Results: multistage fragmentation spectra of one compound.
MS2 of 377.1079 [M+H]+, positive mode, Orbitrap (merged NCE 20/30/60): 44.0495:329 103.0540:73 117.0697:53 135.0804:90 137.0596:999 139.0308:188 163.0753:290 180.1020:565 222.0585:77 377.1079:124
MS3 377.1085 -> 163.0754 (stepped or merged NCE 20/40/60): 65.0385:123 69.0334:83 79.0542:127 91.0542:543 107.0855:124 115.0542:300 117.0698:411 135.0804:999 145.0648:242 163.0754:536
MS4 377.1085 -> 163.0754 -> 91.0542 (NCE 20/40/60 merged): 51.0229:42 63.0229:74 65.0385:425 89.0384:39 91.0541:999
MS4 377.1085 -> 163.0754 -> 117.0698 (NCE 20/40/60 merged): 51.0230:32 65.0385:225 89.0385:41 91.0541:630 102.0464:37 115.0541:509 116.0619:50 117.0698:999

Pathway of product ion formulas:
C19H22ClN2O2S+ -(C9H11ClN2S)-> C10H11O2+ -(C3H4O2)-> C7H7+
C19H22ClN2O2S+ -(C9H11ClN2S)-> C10H11O2+ -(CH2O2)-> C9H9+
What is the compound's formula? C19H21ClN2O2S
Record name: TO0A0464
Structure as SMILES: Oc1cc2c(cc1O)CN(C(=S)NCCc1ccc(Cl)cc1)CCC2
